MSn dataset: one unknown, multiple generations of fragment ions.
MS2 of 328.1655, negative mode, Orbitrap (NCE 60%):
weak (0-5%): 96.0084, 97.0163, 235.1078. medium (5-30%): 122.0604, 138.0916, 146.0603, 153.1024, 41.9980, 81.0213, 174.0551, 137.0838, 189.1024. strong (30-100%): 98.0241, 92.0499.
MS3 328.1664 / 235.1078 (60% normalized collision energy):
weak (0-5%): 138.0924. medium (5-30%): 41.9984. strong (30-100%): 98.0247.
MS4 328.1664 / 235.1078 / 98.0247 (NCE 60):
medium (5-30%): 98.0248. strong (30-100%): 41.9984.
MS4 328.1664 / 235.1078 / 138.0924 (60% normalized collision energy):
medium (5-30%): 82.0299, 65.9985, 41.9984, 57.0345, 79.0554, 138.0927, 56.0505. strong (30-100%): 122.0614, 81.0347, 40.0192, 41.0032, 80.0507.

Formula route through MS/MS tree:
C18H22N3O3-, minus C6H7N gives C12H15N2O3-, minus C8H11NO gives C4H4NO2-
C18H22N3O3-, minus C6H7N gives C12H15N2O3-, minus C4H3NO2 gives C8H12NO-
ADDUCT: [M-H]-
FORMULA: C18H23N3O3
SMILES: CC1(C)CC(=O)CC(=NNC(=O)CCC(=O)Nc2ccccc2)C1
